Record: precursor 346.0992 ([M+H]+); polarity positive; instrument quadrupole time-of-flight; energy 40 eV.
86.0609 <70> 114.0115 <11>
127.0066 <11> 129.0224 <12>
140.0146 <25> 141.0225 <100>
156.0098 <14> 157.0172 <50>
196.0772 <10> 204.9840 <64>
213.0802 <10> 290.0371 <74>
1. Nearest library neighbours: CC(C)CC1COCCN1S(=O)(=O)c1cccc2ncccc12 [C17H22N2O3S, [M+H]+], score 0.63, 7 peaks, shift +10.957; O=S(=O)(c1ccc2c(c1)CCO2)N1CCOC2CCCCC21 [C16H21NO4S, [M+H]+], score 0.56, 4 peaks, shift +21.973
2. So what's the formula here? C14H20ClN3O3S
3. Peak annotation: 290.0371 C10H13ClN3O3S+; 141.0225 C6H6ClN2+; 86.0609 C4H8NO+
4. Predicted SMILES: O=S(=O)(NCCC1CC1)c1cnc(N2CCOCC2)c(Cl)c1
